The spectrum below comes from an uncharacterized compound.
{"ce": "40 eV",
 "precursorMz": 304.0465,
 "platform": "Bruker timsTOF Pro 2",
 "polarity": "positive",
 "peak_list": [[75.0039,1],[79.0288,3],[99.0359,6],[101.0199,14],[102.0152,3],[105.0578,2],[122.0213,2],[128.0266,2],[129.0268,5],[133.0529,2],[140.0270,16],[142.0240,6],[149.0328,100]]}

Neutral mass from [M+H]+: 304.0465 - 1.0073 = 303.0392 Da.
Mass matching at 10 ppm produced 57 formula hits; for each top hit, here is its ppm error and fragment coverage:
C7H6F5N5O3 +0.5 ppm, 100%
C8H10F4N3O3P -1.2 ppm, 100%
C12H9ClF3N3O +2.0 ppm, 100%
C10H5F4N5O2 +4.2 ppm, 100%
Equally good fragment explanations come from C12H9ClF3N3O and C7H6F5N5O3. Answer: C12H9ClF3N3O, with +2.0 ppm error and RDBE 8.
Subformula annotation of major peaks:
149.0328 C5H4F3N2+, loss of C7H6ClNO
102.0152 C4H2F2N+, loss of C8H8ClFN2O
Observed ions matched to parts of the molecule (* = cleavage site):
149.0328 *Cn1ccc(C(F)(F)F)n1
Hence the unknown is O=C(Cn1ccc(C(F)(F)F)n1)Nc1cccc(Cl)c1, corresponding to C12H9ClF3N3O.
